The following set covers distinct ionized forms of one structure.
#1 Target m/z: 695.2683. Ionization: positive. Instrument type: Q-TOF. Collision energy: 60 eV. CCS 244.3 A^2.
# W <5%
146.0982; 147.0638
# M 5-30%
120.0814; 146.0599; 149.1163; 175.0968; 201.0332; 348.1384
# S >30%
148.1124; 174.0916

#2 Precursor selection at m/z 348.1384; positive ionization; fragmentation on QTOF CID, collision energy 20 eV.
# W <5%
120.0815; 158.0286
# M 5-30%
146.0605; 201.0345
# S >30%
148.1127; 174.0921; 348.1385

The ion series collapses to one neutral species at 347.1305 from 695.2683 as [2M+H]+, 347.1311 from 348.1384 as [M+H]+.
1. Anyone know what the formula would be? C17H21N3O3S
2. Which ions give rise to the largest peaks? from the [M+H]+ precursor, 174.0921 C11H12NO+; 148.1127 C10H14N+; 146.0605 C9H8NO+; 120.0815 C8H10N+
3. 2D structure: Cc1ccc2c(c1)N(C(=O)c1[nH]c(C)c(S(N)(=O)=O)c1C)CCC2
